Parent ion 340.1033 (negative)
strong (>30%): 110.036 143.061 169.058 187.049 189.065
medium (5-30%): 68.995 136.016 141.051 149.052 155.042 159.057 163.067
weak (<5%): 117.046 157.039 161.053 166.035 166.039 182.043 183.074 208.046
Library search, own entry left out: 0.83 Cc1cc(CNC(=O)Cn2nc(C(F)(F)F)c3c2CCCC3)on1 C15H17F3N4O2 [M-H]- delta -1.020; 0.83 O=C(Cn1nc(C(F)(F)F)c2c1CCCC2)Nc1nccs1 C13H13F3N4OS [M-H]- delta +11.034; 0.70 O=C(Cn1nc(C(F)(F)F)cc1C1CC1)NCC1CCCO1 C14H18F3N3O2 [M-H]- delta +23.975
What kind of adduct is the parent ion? [M-H]-
Which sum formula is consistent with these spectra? C14H14F3N5O2
Which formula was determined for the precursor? C14H13F3N5O2-
Annotate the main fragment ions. 189.065 C8H8F3N2-; 187.049 C8H6F3N2-; 169.058 C8H7F2N2-; 143.061 C9H7N2-; 110.036 C4H4N3O-
Which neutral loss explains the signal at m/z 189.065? C6H5N3O2
Which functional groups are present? amide; pyrazole; trifluoromethyl
Candidate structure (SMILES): O=C(Cn1nc(C(F)(F)F)c2c1CCCC2)Nc1ccc(O)nn1
Instrument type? Bruker timsTOF Pro 2
CE: 60 eV
CCS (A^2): 177.4
